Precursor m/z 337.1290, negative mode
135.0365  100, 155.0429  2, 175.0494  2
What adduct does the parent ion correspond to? [M-H]-
Computed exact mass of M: 338.1354
Possible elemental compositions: C8H19ClF4N8 (+1.6 ppm), C16H17F3N4O (+2.5 ppm), C14H22N6S2 (+4.6 ppm); 56 CHNOPSFCl formulas within 10 ppm
What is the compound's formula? C16H17F3N4O
Exercise: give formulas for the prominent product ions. 135.0365 C7H4FN2-
What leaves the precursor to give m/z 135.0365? C9H12F2N2O
Groups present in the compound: urea; pyridine; trifluoromethyl
Translate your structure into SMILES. Cc1cc(NC(=O)NCCc2cccnc2C)cnc1C(F)(F)F
Instrument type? Bruker timsTOF Pro 2
Energy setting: 60 eV
CCS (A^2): 181.4
